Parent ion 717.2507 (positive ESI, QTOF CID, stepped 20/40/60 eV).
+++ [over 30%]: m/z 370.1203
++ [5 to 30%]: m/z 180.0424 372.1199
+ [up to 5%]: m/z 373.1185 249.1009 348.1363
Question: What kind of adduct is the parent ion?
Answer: [2M+Na]+
Question: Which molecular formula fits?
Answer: C17H21N3O3S
Question: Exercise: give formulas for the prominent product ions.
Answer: 180.0424 C10H7NNaO+
Question: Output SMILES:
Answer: O=c1[nH]c2ccccc2cc1CN1CCC(S(=O)(=O)NC2CC2)C1
